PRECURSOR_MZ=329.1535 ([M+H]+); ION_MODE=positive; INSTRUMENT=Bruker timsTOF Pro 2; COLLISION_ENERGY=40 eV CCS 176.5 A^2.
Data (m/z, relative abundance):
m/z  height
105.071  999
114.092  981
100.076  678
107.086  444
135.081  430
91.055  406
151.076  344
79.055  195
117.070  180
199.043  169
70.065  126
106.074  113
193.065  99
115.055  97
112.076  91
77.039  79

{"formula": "C15H24N2O4S", "smiles": "COc1ccc(S(=O)(=O)NCCN2CCOCC2)c(C)c1C"}
